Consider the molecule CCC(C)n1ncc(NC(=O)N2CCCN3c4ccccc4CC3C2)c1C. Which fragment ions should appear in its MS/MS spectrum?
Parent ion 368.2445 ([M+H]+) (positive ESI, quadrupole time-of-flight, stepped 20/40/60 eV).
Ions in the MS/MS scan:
{"peakList": [[81.0452, 6], [82.0527, 2], [124.0508, 98], [132.0810, 5], [144.0811, 12], [146.0967, 10], [161.1078, 7], [170.0971, 3], [180.1136, 100], [189.1390, 74], [215.1182, 3], [368.2446, 4]]}
CCS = 188.6
